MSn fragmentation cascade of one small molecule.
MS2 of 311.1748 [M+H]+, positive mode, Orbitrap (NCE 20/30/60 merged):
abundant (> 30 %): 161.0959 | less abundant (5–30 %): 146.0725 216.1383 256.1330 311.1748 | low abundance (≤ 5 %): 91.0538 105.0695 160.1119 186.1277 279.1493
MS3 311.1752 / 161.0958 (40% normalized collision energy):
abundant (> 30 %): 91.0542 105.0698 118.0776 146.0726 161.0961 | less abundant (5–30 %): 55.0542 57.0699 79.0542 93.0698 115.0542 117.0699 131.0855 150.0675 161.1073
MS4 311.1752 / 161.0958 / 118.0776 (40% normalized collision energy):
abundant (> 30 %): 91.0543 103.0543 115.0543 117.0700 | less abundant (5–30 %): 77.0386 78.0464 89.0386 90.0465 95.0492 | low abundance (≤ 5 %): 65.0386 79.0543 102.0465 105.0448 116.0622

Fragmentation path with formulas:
C19H23N2O2+, minus C8H10N2O gives C11H13O+, minus C2H3O gives C9H10+
1. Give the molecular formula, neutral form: C19H22N2O2
2. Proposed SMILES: CC(C)(C)c1ccc(C(=O)N2CC(Oc3ccncc3)C2)cc1
3. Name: 4-{[1-(4-tert-butylbenzoyl)azetidin-3-yl]oxy}pyridine
